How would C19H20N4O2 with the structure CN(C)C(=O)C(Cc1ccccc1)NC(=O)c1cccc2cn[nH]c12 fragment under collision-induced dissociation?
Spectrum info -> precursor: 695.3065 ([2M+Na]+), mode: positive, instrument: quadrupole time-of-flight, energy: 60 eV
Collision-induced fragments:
strong (>30%): 359.1481 [C19H20N4NaO2+]
medium (5-30%): 286.0952 [C16H13N3NaO+] 314.0916
weak (<5%): 215.1194 286.0854
